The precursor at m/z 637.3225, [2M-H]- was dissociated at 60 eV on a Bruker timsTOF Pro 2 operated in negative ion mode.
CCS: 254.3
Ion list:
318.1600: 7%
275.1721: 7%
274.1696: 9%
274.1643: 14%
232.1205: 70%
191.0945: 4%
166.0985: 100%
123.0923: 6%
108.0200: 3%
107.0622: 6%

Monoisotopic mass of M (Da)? 319.1644
What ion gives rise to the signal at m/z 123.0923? C7H11N2-
Molecular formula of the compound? C15H21N5O3
Structure, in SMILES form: CC(C)(C)c1cc(C(=O)Nc2ccn(C(C)(C)C(=O)O)n2)[nH]n1
